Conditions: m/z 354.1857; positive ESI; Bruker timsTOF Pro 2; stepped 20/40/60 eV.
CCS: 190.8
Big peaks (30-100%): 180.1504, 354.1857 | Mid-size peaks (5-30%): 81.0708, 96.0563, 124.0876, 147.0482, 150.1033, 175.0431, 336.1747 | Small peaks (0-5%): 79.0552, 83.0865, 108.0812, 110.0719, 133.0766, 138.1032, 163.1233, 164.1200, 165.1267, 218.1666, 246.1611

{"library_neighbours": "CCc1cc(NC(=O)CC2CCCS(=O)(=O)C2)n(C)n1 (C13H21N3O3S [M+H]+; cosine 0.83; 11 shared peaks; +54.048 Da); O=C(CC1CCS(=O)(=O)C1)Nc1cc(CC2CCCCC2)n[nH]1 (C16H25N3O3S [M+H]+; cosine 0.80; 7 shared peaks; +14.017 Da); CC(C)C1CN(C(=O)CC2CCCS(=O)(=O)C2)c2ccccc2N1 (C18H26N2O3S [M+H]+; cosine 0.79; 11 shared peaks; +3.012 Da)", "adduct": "[M+H]+", "neutral_mass": "353.1773", "candidate_formulas": "C17H27N3O3S (+3.1 ppm), C17H30ClF2NS (+8.1 ppm), C22H27NOS (-8.2 ppm); 41 CHNOPSFCl formulas within 10 ppm", "formula": "C17H27N3O3S", "precursor_ion": "C17H28N3O3S+", "fragments": "180.1504 C10H18N3+, 147.0482 C6H11O2S+, 81.0708 C6H9+", "smiles": "CC1(C)C(c2cc(NC(=O)CC3CCCS(=O)(=O)C3)[nH]n2)C1(C)C", "name": "2-(1,1-dioxo-1lambda6-thian-3-yl)-N-[3-(2,2,3,3-tetramethylcyclopropyl)-1H-pyrazol-5-yl]acetamide"}
